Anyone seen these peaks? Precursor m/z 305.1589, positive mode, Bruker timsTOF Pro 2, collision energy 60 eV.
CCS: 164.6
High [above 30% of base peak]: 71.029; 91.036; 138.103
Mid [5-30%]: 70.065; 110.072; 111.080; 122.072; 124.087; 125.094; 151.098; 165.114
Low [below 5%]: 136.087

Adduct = [M+H]+
Formula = C13H19F3N4O
Smiles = CC(C)c1nnc2n1CCN(C(=O)C(C)(C)C(F)(F)F)C2
